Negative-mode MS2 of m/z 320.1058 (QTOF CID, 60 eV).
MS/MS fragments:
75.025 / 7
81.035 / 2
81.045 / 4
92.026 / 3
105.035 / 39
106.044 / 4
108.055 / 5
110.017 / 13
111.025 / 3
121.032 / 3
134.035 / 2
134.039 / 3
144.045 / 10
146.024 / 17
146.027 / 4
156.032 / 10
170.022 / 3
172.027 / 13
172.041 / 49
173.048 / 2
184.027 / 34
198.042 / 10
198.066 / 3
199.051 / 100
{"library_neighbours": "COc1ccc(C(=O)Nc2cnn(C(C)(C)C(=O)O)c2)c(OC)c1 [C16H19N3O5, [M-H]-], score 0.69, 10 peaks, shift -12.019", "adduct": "[M-H]-", "formula": "C15H16FN3O4", "precursor_ion": "C15H15FN3O4-", "smiles": "COc1ccc(C(=O)Nc2cnn(C(C)(C)C(=O)O)c2)c(F)c1"}
